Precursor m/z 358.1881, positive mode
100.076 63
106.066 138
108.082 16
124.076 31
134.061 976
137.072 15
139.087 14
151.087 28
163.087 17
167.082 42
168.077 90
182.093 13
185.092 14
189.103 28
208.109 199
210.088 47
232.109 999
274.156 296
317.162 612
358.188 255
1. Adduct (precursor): [M+H]+
2. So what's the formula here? C18H23N5O3
3. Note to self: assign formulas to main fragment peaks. 274.156 C15H20N3O2+; 232.109 C12H14N3O2+; 134.061 C8H8NO+
4. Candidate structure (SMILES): Cc1noc(C2COCCN2C2CN(C(=O)c3cccn3C3CC3)C2)n1
5. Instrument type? Bruker timsTOF Pro 2
6. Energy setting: 20 eV
7. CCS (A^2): 185.4
